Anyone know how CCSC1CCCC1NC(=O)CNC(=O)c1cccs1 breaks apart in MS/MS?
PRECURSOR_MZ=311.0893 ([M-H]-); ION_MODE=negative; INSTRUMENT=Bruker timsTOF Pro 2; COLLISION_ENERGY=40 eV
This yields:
82.0659;2  82.9962;100  99.0189;7  116.0531;4  137.0732;9  165.0672;87  165.9959;4  199.0893;4  227.0893;6
Collision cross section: 172.8
